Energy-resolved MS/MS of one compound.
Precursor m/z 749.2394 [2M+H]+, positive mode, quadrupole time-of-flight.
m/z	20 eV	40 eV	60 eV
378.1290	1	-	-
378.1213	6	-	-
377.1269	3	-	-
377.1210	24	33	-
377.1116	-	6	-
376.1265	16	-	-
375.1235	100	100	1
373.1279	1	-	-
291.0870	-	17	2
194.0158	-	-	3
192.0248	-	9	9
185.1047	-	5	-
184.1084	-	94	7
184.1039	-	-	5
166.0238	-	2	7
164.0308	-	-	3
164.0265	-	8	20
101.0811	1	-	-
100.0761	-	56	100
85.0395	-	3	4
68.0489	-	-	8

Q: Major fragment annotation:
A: 184.1084 C8H14N3O2+, 164.0265 C9H7ClN+, 100.0761 C5H10NO+
Q: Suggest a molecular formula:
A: C18H19ClN4O3
Q: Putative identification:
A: 2-(6-chloro-1H-indol-3-yl)-1-[(2R,4R)-4-methoxy-2-(5-methyl-1,3,4-oxadiazol-2-yl)pyrrolidin-1-yl]ethan-1-one
Q: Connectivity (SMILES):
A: COC1CC(c2nnc(C)o2)N(C(=O)Cc2c[nH]c3cc(Cl)ccc23)C1
